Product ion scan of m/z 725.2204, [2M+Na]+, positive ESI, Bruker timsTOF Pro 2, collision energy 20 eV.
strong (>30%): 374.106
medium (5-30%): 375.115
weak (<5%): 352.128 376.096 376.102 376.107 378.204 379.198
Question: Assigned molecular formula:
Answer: C18H17N5OS
